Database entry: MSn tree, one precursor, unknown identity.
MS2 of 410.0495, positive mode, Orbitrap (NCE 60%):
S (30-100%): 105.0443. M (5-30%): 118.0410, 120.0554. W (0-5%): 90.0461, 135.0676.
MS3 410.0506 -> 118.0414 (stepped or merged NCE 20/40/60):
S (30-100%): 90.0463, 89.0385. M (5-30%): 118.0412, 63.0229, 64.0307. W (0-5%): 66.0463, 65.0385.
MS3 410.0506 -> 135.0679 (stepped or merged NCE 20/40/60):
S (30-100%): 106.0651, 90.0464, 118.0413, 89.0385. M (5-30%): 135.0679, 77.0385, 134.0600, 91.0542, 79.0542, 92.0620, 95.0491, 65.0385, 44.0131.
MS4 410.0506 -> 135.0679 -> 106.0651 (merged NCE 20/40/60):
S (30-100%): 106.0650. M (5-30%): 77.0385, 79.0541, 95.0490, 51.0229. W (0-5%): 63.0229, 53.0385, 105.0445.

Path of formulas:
C20H17BrN3O2+ -(C12H11BrN3O)-> C8H6O+
C20H17BrN3O2+ -(C12H8BrN2O)-> C8H9NO+ -(CHO)-> C7H8N+
What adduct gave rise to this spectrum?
[M+H]+
What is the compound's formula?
C20H16BrN3O2
Translate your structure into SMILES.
O=C(NN=Cc1ccncc1)c1ccc(COc2ccccc2Br)cc1
